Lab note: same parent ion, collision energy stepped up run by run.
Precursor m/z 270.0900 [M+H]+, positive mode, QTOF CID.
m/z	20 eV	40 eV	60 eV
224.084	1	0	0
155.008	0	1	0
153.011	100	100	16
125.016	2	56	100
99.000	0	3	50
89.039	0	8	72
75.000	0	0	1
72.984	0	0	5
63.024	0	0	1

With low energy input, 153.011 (C8H6ClO+) is the prominent product ion; with high energy input, 125.016 (C7H6Cl+) is.
1. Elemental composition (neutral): C13H16ClNO3
2. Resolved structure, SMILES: CCC(C(=O)O)N(C)C(=O)c1ccc(C)cc1Cl
